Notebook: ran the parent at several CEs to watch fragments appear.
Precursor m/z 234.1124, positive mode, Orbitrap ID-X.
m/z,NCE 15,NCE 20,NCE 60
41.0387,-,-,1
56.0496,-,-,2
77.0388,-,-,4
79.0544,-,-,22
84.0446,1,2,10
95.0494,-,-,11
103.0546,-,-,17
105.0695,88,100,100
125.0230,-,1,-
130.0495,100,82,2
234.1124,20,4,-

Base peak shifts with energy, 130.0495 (C5H8NO3+) first, then 105.0695 (C8H9+) at the top of the ramp.
{"adduct": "[M+H]+", "fragments": "130.0495 C5H8NO3+; 105.0695 C8H9+; 103.0546 C8H7+; 95.0494 C6H7O+; 79.0544 C6H7+", "formula": "C13H15NO3", "smiles": "CC(c1ccccc1)N1CC(C(=O)O)CC1=O"}
